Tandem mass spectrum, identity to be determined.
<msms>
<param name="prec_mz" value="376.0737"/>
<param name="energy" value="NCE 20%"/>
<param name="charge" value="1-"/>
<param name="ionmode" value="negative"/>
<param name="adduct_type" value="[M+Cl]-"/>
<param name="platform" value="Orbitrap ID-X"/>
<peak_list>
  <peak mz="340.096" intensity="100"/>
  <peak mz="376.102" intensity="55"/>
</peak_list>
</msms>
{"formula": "C17H16ClN5O", "smiles": "O=C(NCCNc1cc(-n2cccc2)ncn1)c1ccccc1Cl"}
